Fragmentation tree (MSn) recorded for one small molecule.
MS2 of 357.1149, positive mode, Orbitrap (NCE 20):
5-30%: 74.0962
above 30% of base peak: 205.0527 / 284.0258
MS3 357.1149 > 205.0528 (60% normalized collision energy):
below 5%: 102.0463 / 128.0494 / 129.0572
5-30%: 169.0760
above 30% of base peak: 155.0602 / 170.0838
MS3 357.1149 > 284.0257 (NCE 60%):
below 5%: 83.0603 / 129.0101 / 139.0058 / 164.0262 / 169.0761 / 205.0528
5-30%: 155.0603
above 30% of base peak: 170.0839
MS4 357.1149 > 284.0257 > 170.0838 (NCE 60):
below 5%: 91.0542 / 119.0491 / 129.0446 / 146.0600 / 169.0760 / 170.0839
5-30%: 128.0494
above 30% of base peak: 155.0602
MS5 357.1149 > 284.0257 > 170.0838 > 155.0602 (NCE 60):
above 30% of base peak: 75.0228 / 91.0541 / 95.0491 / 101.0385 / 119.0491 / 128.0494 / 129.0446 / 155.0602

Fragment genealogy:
C15H22ClN4O2S+ -(C4H12N2O2S)-> C11H10ClN2+
C15H22ClN4O2S+ -(C4H11N)-> C11H11ClN3O2S+ -(ClHNO2S)-> C11H10N2+ -(CH3)-> C10H7N2+
- What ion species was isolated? [M+H]+
- Suggest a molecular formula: C15H21ClN4O2S
- SMILES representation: CCN(CC)S(=O)(=O)NC(c1ccc(Cl)cc1)c1nccn1C
